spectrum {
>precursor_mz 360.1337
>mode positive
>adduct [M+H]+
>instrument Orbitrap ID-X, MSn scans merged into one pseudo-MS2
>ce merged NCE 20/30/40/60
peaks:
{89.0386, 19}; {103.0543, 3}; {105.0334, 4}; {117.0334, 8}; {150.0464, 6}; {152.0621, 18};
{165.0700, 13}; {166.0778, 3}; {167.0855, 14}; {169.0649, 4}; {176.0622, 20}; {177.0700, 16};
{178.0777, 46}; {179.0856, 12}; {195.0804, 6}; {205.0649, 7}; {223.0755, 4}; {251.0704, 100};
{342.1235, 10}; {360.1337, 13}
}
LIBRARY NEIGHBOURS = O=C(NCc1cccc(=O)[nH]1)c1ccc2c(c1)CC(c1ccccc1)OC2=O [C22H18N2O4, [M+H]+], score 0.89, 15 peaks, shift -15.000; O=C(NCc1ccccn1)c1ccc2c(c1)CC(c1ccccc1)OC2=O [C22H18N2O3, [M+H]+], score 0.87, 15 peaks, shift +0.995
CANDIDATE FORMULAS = C11H15F2N9O3 (-0.5 ppm), C12H27FN3O2PS2 (-0.6 ppm), C17H21F3NO2P (+0.6 ppm), C21H17N3O3 (-1.6 ppm), C10H19F2N5O7 (+3.3 ppm); 43 CHNOPSFCl formulas within 5 ppm
FORMULA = C21H17N3O3
SMILES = O=C(NCc1ncccn1)c1ccc2c(c1)CC(c1ccccc1)OC2=O
